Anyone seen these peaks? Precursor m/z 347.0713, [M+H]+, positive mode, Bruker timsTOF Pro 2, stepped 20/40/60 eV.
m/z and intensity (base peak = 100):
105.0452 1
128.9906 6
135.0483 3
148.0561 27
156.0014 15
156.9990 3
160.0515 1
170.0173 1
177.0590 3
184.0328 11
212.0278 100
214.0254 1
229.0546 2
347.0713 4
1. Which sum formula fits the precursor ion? C16H13ClFN4O2+
2. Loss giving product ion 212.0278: C6H5N3O
3. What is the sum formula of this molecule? C16H12ClFN4O2
4. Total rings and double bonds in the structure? 12
5. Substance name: N-[1-(4-chloro-3-fluorophenyl)-5-oxopyrrolidin-3-yl]-4-cyano-1H-pyrrole-2-carboxamide
6. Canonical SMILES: N#Cc1c[nH]c(C(=O)NC2CC(=O)N(c3ccc(Cl)c(F)c3)C2)c1
